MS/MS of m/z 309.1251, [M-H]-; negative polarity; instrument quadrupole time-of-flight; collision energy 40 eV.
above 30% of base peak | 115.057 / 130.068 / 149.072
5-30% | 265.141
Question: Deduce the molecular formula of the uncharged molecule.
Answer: C18H18N2O3
Question: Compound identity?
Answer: 3-(4-ethylpyridine-2-amido)-2,3-dihydro-1H-indene-1-carboxylic acid
Question: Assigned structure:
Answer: CCc1ccnc(C(=O)NC2CC(C(=O)O)c3ccccc32)c1
